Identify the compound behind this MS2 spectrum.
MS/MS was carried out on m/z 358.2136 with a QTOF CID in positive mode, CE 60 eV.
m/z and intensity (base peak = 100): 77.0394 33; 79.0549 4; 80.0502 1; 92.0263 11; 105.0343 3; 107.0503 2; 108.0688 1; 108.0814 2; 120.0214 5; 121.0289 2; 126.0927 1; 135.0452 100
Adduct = [M+H]+
Formula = C20H27N3O3
Smiles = COc1ccccc1-c1nc(C2CCN(CCOC3CCC3)CC2)no1
